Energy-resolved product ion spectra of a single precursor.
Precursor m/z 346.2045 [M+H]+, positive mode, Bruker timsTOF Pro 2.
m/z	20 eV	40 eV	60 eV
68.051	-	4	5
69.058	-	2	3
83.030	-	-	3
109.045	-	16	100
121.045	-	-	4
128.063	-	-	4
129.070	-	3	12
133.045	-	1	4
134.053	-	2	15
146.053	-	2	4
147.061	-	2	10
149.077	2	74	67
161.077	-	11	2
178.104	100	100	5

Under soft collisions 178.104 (C11H13FN+) leads; under hard collisions 109.045 (C7H6F+) leads.
{"formula": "C18H24FN5O", "smiles": "c1ccc(F)cc1C1CCCN1Cc1nnnn1CC1CCOCC1"}
